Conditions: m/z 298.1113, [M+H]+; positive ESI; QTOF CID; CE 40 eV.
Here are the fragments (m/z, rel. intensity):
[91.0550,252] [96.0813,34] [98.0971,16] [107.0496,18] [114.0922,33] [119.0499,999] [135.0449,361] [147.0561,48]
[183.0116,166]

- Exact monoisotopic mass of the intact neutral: 297.1035
- What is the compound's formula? C14H19NO4S
- What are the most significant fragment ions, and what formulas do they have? 183.0116 C8H7O3S+, 119.0499 C8H7O+, 114.0922 C6H12NO+, 96.0813 C6H10N+, 91.0550 C7H7+
- Proposed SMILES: CC1CN(S(=O)(=O)c2ccc3c(c2)CCO3)CC1CO
